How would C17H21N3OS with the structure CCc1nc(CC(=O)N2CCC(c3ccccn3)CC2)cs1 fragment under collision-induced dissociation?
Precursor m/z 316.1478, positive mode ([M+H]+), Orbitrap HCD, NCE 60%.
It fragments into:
mz,intensity
126.0370,100
146.0963,91
70.9947,64
154.0319,34
163.1229,18
161.1072,17
144.0476,10
131.0728,8
